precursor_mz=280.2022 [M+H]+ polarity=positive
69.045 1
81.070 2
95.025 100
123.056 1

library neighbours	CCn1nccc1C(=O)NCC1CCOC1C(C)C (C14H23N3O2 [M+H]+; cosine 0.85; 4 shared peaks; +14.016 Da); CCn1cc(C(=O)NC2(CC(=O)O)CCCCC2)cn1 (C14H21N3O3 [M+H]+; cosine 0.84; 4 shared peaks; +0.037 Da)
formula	C15H25N3O2
fragments	95.025 C4H3N2O+
name	N-{[(2S,3R)-2-tert-butyloxolan-3-yl]methyl}-1-ethyl-1H-pyrazole-5-carboxamide
smiles	CCn1nccc1C(=O)NCC1CCOC1C(C)(C)C
instrument	Bruker timsTOF Pro 2
collision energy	60 eV
ccs	173.6
